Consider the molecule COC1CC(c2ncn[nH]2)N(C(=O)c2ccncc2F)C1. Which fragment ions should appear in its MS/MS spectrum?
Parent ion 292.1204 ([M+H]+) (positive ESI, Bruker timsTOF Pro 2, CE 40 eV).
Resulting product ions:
76.019 [3%]; 78.034 [6%]; 96.025 [20%] C5H3FN+; 96.057 [7%]; 98.041 [9%] C5H5FN+; 100.040 [3%] C4H6NO2+; 120.056 [19%]; 124.020 [100%] C6H3FNO+; 135.067 [6%]; 146.035 [9%] C7H4N3O+; 179.062 [3%] C9H8FN2O+; 197.072 [4%] C9H10FN2O2+
